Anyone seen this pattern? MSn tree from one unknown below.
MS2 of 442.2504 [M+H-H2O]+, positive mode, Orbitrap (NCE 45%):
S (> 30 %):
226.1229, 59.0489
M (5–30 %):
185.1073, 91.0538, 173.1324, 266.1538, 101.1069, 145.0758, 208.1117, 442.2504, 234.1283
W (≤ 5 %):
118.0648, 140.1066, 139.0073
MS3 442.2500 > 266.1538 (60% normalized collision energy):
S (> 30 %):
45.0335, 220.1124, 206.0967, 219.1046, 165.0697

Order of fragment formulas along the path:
C28H32N3O2+ -(C10H12N2O)-> C18H20NO+
{"formula": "C28H33N3O3", "smiles": "COCc1ccc(-c2ccc(N(CC(N)C(C)OC)C(=O)C3CC3c3ccccn3)cc2)cc1"}
